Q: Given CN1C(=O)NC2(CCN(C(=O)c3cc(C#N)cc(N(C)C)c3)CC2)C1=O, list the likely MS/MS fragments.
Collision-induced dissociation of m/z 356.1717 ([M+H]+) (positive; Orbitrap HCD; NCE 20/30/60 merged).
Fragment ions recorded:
mz,intensity
42.0337,8
91.0539,4
104.0492,6
116.0493,2
117.0571,3
118.0649,10
128.0493,3
130.0524,7
145.0759,24
163.0866,13
173.0710,100
356.1711,9
